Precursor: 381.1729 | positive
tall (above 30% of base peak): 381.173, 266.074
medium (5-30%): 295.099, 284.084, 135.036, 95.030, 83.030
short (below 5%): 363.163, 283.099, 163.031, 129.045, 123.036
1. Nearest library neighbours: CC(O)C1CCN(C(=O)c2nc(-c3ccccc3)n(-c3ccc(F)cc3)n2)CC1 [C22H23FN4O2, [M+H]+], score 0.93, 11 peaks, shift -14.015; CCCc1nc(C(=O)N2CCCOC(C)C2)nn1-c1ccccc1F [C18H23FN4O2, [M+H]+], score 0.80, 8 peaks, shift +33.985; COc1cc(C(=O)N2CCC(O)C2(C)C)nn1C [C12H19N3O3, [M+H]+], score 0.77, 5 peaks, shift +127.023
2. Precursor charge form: [M+H]+
3. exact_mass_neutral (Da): 380.1649
4. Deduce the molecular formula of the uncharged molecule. C21H21FN4O2
5. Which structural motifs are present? amide, alcohol, benzene ring, aryl fluoride
6. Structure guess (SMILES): CC(C)(O)C1CN(C(=O)c2nc(-c3ccccc3)n(-c3ccc(F)cc3)n2)C1
7. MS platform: Bruker timsTOF Pro 2
8. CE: 20/40/60 eV combined
9. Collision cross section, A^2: 195.7
